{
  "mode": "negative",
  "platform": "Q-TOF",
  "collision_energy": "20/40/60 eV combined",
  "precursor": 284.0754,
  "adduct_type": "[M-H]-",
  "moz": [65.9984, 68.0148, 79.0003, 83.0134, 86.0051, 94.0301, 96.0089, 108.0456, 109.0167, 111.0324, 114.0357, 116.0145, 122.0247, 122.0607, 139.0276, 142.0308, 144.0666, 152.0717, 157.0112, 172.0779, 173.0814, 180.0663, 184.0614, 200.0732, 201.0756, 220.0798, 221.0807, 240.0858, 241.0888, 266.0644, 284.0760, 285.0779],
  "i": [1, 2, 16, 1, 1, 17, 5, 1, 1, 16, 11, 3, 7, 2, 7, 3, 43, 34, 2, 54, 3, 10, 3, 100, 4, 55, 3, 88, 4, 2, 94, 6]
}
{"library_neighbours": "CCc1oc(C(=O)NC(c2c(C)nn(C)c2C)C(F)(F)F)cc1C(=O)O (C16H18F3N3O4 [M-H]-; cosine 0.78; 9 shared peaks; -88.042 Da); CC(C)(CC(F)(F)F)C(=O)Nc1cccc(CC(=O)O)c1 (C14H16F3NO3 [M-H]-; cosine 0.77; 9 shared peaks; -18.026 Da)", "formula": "C10H14F3NO5", "fragments": "240.0858 C9H13F3NO3-, 200.0732 C9H11FNO3-, 180.0663 C9H10NO3-, 152.0717 C8H10NO2-, 144.0666 C6H10NO3-, 111.0324 C5H5NO2-, 94.0301 C5H4NO-, 79.0003 C2HF2O-", "groups": "carboxylic acid, amide, morpholine, trifluoromethyl", "smiles": "O=C(O)CC1COCCN1C(=O)COCC(F)(F)F"}
